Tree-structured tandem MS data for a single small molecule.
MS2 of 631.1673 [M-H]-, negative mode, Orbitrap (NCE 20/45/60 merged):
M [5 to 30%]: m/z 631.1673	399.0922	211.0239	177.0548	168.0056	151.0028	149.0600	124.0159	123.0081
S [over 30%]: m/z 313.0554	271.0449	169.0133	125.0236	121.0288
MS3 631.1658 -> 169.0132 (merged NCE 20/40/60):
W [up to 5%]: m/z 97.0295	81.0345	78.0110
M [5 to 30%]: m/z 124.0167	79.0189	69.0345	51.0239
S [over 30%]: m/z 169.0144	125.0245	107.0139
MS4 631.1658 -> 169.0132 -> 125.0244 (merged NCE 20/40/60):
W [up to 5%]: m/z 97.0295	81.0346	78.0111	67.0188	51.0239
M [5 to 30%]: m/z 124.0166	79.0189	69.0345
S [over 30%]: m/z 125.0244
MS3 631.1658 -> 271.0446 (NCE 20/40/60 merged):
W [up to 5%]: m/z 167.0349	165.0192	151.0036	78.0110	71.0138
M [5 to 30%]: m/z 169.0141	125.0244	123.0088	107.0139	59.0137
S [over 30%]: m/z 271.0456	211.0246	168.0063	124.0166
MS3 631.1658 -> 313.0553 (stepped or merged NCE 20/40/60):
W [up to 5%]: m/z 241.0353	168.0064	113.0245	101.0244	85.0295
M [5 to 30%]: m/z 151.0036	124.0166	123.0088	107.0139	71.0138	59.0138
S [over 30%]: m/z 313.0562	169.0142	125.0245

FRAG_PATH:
C30H31O15- -(C23H26O10)-> C7H5O5- -(CO2)-> C6H5O3-
C30H31O15- -(C19H20O7)-> C11H11O8-
C30H31O15- -(C17H18O6)-> C13H13O9-
Q: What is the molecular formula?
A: C30H32O15
Q: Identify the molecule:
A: galloylpaeoniflorin
Q: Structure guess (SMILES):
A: CC12CC3(O)OC(O1)C1(COC(=O)c4ccccc4)C3CC21OC1OC(COC(=O)c2cc(O)c(O)c(O)c2)C(O)C(O)C1O
